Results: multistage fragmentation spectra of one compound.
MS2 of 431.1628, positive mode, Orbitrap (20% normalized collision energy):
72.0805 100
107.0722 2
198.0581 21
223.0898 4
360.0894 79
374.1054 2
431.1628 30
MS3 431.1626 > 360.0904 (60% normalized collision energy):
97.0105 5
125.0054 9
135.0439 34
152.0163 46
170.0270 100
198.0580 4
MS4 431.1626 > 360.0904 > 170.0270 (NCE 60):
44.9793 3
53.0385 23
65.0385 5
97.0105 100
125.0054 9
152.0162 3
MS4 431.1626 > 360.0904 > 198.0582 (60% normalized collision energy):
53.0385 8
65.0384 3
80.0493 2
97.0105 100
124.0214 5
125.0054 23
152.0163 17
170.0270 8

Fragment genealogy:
C22H27N2O5S+ -(C4H9N)-> C18H18NO5S+ -(C11H10O3)-> C7H8NO2S+
C22H27N2O5S+ -(C4H9N)-> C18H18NO5S+ -(C9H6O3)-> C9H12NO2S+
{"adduct": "[M+H]+", "formula": "C22H26N2O5S", "smiles": "CCOC(=O)c1c(NC(=O)Cc2ccc3c(c2)OCO3)sc2c1CCN(C(C)C)C2"}
